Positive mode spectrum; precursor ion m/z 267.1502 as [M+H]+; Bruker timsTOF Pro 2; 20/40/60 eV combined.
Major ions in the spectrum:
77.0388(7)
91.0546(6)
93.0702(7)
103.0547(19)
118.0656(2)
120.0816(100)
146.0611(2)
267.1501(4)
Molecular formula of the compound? C17H18N2O
Neutral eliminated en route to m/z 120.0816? C9H9NO
Can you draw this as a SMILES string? NC(Cc1ccccc1)C(=O)N1Cc2ccccc2C1
